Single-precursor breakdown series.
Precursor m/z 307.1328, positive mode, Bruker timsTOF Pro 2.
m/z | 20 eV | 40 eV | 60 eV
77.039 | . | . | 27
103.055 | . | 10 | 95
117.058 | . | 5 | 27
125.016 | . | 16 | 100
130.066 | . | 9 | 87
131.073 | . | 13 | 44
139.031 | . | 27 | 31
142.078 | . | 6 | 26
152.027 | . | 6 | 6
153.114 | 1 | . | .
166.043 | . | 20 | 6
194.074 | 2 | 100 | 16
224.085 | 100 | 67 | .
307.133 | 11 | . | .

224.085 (C12H15ClNO+) rules the low-energy spectrum, and 125.016 (C7H6Cl+) rules the high-energy one.
ADDUCT: [M+H]+
FRAGMENTS: 224.085 C12H15ClNO+; 194.074 C11H13ClN+; 166.043 C9H9ClN+; 142.078 C11H10+; 139.031 C8H8Cl+; 131.073 C9H9N+; 130.066 C9H8N+; 125.016 C7H6Cl+
FORMULA: C15H19ClN4O
SMILES: CC1COC(c2cccc(Cl)c2)CN1Cc1ncnn1C
